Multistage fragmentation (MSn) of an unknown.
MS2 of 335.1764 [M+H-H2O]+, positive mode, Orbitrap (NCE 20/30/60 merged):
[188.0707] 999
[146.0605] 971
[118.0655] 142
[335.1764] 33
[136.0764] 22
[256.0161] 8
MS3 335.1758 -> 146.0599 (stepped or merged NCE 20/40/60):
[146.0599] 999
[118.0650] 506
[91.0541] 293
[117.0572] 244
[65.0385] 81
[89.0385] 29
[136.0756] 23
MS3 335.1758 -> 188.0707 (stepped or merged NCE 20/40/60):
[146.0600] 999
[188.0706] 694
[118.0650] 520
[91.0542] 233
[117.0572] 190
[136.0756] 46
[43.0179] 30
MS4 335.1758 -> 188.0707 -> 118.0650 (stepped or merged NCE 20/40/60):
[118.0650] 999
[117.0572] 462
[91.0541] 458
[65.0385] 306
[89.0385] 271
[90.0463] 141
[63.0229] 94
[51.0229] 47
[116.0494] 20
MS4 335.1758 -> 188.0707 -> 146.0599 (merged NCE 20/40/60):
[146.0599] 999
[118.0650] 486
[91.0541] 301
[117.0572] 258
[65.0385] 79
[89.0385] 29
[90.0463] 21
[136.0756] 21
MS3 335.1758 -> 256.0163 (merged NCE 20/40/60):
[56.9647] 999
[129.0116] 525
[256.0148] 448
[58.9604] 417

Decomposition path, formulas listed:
C21H23N2O2+ -(C12H15NO)-> C9H8NO+
C21H23N2O2+ -(C10H13N)-> C11H10NO2+ -(C3H2O2)-> C8H8N+
C21H23N2O2+ -(C10H13N)-> C11H10NO2+ -(C2H2O)-> C9H8NO+
Which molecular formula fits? C21H24N2O3. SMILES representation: CC(=O)N1CCc2cc(C(=O)NCC(O)c3cc(C)cc(C)c3)ccc21.
